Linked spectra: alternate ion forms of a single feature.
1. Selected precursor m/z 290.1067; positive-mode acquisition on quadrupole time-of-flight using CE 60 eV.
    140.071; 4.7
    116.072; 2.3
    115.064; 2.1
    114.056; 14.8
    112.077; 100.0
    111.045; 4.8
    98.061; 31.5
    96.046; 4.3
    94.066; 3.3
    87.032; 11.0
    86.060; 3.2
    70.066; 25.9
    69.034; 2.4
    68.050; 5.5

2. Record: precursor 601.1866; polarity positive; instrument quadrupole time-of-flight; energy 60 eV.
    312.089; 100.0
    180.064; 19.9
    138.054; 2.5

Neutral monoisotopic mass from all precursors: 289.0994 from 290.1067 as [M+H]+, 289.0987 from 601.1866 as [2M+Na]+.
- Neutral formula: C12H19NO5S
- What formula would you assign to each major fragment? from the [M+H]+ precursor, 114.056 C5H8NO2+, 112.077 C6H10NO+, 98.061 C5H8NO+, 87.032 C3H5NO2+, 70.066 C4H8N+
- Predicted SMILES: O=C(O)C1CCN(C(=O)CS(=O)(=O)C2CCCC2)C1
